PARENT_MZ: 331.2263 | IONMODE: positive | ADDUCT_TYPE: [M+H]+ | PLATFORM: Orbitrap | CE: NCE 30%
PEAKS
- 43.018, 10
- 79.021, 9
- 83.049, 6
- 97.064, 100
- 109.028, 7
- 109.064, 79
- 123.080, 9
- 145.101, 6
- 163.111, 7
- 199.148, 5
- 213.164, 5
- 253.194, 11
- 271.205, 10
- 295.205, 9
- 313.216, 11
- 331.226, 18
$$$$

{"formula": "C21H30O3", "class": "Lipids and lipid-like molecules > Steroids and steroid derivatives > Pregnane steroids", "smiles": "CC(=O)C1(O)CCC2C3CCC4=CC(=O)CCC4(C)C3CCC21C", "name": "hydroxyprogesterone", "main_genus": "Homo"}
